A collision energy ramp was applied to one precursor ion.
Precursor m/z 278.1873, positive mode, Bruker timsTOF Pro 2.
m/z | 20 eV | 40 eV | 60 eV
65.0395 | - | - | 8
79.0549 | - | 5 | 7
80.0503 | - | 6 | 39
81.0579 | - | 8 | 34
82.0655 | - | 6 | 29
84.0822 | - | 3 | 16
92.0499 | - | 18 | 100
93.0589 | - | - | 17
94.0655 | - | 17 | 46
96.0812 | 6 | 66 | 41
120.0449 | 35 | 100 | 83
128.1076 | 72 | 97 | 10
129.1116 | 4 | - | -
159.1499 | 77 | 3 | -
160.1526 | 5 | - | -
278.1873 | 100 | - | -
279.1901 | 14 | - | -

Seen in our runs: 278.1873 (C15H24N3O2+) tops the low-energy scan, 92.0499 (C6H6N+) tops the high-energy scan.
{"adduct": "[M+H]+", "fragments": "159.1499 C8H19N2O+, 128.1076 C7H14NO+, 120.0449 C7H6NO+, 96.0812 C6H10N+, 94.0655 C6H8N+, 93.0589 C6H7N+, 92.0499 C6H6N+, 84.0822 C5H10N+", "formula": "C15H23N3O2", "smiles": "COC1CC(CN(C)C(=O)Cc2cccnc2)N(C)C1"}
